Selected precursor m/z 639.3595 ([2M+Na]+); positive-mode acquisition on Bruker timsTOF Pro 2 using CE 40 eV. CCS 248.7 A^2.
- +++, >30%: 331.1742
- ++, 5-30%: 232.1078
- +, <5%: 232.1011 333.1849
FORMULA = C15H24N4O3
PRECURSOR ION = C30H48N8NaO6+
FRAGMENTS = 331.1742 C15H24N4NaO3+
SMILES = Cc1cc(C(=O)NC2CCN(C(=O)NC(C)(C)C)CC2)on1
